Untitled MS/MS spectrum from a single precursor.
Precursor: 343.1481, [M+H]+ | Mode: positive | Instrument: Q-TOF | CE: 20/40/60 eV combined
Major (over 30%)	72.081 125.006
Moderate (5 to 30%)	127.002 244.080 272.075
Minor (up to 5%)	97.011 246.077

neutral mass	342.1402
precursor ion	C19H23N2O2S+
fragments	272.075 C15H14NO2S+; 244.080 C14H14NOS+; 125.006 C6H5OS+; 97.011 C5H5S+; 72.081 C4H10N+
neutral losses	C4H9N (pyrrolidine) to 272.075
formula	C19H22N2O2S
rdbe	10
groups	amide; benzene ring; pyrrolidine; thiophene
smiles	Cc1ccsc1C(=O)NC(Cc1ccccc1)C(=O)N1CCCC1
